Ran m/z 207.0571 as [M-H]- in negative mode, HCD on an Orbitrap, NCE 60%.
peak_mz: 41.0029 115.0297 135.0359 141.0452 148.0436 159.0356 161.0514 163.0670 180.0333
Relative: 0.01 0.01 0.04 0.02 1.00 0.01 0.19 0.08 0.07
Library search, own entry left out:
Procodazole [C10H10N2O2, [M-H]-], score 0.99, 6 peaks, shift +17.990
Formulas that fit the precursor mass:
C5H10ClFN6 (+2.0 ppm), C10H9FN2O2 (-2.1 ppm), C13H8N2O (+3.4 ppm), C11H13O2P (-4.5 ppm)
Neutral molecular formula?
C10H9FN2O2
Q: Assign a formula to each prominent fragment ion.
163.0670 C9H8FN2-; 161.0514 C9H6FN2-; 148.0436 C8H5FN2-
Losses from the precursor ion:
CO2 (carbon dioxide) to 163.0670; CH2O2 (formic acid (or H2O + CO)) to 161.0514
Structure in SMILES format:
O=C(O)CCc1nc2c(F)cccc2[nH]1
